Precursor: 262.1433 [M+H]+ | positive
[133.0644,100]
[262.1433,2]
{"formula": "C15H19NO3", "precursor_ion": "C15H20NO3+", "smiles": "Cc1cccc(C(=O)N2CCCCC2C(=O)O)c1C", "name": "1-(2,3-DIMETHYLBENZOYL)PIPERIDINE-2-CARBOXYLIC ACID", "instrument": "Orbitrap ID-X", "collision_energy": "NCE 20%"}
